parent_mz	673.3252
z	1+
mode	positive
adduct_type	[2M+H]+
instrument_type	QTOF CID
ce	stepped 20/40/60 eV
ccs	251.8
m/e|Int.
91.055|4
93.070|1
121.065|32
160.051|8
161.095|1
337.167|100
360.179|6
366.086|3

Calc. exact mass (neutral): 336.1586
Formula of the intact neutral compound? C19H20N4O2
Give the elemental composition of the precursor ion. C38H41N8O4+
What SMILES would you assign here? COc1ccccc1CN(C(=O)c1cnc2c(c1)ncn2C)C1CC1
